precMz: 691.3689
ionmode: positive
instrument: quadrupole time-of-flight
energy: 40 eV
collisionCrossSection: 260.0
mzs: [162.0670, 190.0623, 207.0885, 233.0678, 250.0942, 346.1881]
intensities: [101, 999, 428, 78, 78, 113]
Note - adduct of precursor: [2M+H]+. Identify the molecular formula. C17H23N5O3. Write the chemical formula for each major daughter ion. 346.1881 C17H24N5O3+; 250.0942 C10H12N5O3+; 233.0678 C10H9N4O3+; 207.0885 C9H11N4O2+; 190.0623 C9H8N3O2+; 162.0670 C8H8N3O+. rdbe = 9. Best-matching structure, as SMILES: Cc1nn(CC(=O)NC(=O)NC2CCCCC2C)c(=O)c(C#N)c1C.
